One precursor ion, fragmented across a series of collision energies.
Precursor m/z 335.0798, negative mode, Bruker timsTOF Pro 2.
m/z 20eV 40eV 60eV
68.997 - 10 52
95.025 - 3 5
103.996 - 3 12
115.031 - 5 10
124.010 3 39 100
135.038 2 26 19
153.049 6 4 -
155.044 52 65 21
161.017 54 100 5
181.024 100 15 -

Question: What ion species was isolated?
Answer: [M+HCOO]-
Question: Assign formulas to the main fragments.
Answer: 161.017 C10H6Cl-; 68.997 C3HO2-
Question: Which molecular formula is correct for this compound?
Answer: C15H15ClN2O2
Question: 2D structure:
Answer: O=C(O)C1CCCN1Cc1ccc(Cl)c2cccnc12
